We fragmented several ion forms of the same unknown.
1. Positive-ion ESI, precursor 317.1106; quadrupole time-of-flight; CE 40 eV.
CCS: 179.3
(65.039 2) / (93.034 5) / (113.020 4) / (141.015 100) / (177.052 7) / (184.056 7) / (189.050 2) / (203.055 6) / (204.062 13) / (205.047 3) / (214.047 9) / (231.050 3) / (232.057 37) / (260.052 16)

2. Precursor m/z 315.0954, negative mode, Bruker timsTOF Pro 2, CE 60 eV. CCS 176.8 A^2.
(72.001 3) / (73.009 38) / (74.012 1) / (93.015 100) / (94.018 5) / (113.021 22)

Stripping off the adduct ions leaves 316.1033 from 317.1106 as [M+H]+; 316.1027 from 315.0954 as [M-H]-.
1. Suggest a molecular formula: C17H14F2N2O2
2. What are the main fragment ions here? from the [M-H]- precursor, 113.021 C6H3F2-, 93.015 C6H2F-
3. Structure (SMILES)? O=C(Nc1cccc(C(=O)NC2CC2)c1)c1cc(F)cc(F)c1
